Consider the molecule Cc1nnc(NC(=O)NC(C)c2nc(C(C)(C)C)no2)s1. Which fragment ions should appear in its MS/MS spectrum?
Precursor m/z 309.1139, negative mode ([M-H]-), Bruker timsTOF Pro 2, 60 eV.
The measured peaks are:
#Ion m/z;rel_int
146.038;2
140.082;3
125.047;5
114.013;77
111.020;7
110.036;14
85.042;3
80.024;3
74.008;3
72.987;100
CCS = 184.0
